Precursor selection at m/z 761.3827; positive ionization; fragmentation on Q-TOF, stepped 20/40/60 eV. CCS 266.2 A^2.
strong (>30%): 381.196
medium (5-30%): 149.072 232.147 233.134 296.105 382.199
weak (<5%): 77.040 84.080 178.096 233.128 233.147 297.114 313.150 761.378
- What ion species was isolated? [2M+H]+
- Which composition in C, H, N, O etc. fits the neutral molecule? C18H28N4O3S
- Unsaturation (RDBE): 7
- 2D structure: O=C(c1[nH]nc2c1CCCC2)N1CCCC(S(=O)(=O)NC2CCCC2)C1
- Proposed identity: N-cyclopentyl-1-(4,5,6,7-tetrahydro-2H-indazole-3-carbonyl)piperidine-3-sulfonamide
